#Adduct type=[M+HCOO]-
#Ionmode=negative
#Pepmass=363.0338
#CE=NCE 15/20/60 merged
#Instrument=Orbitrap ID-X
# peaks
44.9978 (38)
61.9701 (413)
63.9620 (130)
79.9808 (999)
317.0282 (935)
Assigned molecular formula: C11H12ClFN4O2S
Anyone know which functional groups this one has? sulfonamide, benzene ring, aryl fluoride, aryl chloride
Canonical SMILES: NS(=O)(=O)CCc1cn(Cc2ccc(F)c(Cl)c2)nn1
Compound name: 2-{1-[(3-chloro-4-fluorophenyl)methyl]-1H-1,2,3-triazol-4-yl}ethane-1-sulfonamide
